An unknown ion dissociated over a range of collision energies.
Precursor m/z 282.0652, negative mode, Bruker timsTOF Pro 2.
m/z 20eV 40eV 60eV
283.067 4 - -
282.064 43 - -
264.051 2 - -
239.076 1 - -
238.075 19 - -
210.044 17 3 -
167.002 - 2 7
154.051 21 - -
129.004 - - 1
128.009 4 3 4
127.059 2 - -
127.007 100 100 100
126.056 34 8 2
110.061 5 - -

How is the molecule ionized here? [M-H]-. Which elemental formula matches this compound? C12H14ClN3O3. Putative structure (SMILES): O=C(CN1CCCC1C(=O)O)Nc1ccc(Cl)cn1.
